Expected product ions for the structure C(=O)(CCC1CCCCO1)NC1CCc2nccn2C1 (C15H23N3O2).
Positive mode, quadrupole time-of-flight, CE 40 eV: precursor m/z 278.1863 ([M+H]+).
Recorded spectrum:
mass/charge            RelativeIntensity %    Ion
67.054                 4                      C5H7+
69.045                 5                      C3H5N2+
79.055                 4                      C6H7+
81.045                 9                      C4H5N2+
81.070                 20                     C6H9+
82.053                 14                     C4H6N2+
83.061                 5                      C4H7N2+
85.028                 12                     C4H5O2+
95.061                 41                     C5H7N2+
95.086                 20                     C7H11+
97.065                 16                     C6H9O+
106.053                8                      C6H6N2+
119.061                16                     C7H7N2+
121.077                100                    C7H9N2+
123.081                12                     C8H11O+
138.103                60                     C7H12N3+
139.087                67
141.091                8                      C8H13O2+
164.082                5                      C8H10N3O+
278.187                42                     C15H24N3O2+
Ion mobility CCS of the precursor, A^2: 167.1
